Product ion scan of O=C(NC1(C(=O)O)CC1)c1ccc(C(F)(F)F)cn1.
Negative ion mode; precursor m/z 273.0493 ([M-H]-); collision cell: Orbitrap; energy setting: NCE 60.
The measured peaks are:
126.0160,100.0 (C6H2F2N-)
41.9981,77.5 (CNO-)
106.0097,70.4 (C6HFN-)
68.9954,50.4 (CF3-)
146.0224,47.6 (C6H3F3N-)
76.0190,38.8 (C5H2N-)
160.0381,23.3
141.0459,14.6 (C9H5N2-)
156.0267,10.2 (C7H4F2NO-)
52.0189,6.8 (C3H2N-)
114.0349,6.4
86.0034,6.1 (C6N-)
134.0412,5.6
54.0345,5.5 (C3H4N-)
161.0522,5.1
166.0476,3.9
41.0029,3.7 (C2HO-)
108.0254,3.3 (C6H3FN-)
99.0050,2.9
82.0296,2.8 (C4H4NO-)
